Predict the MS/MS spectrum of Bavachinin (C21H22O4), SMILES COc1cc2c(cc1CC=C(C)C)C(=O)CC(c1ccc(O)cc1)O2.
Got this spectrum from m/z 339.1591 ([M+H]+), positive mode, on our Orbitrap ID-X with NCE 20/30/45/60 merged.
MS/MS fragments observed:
strong (>30%): 339.1590 [C21H23O4+] 147.0441 [C9H7O2+] 69.0698 [C5H9+] 219.1019 [C13H15O3+] 119.0492 [C8H7O+]
medium (5-30%): 91.0543 [C7H7+] 151.0391 [C8H7O3+] 271.0969 [C16H15O4+] 283.0969 [C17H15O4+] 161.0599 [C10H9O2+] 41.0387 [C3H5+] 95.0492 [C6H7O+]
